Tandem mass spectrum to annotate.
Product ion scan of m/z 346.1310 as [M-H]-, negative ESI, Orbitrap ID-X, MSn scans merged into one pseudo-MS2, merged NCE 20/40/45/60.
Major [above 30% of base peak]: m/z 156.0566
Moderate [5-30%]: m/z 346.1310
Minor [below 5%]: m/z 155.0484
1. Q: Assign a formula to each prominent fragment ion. 156.0566 C9H6N3-
2. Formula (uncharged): C19H17N5O2
3. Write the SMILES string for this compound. CNC(=O)c1cccc(N2CC(O)=C(c3nc4ccccc4[nH]3)C2=N)c1
